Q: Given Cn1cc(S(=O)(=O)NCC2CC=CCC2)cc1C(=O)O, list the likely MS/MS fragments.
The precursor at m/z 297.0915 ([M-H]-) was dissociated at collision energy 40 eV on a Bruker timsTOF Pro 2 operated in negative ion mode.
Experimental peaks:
63.961 0.02 O2S-
77.965 0.07 NO2S-
78.034 0.02 C5H4N-
78.973 0.02 HNO2S-
80.049 0.07 C5H6N-
141.996 0.22 C5H4NO2S-
143.004 0.06 C5H5NO2S-
144.012 0.29 C5H6NO2S-
159.023 1.00 C5H7N2O2S-
173.038 0.03 C6H9N2O2S-
174.060 0.05 C7H12NO2S-
253.103 0.11 C12H17N2O2S-
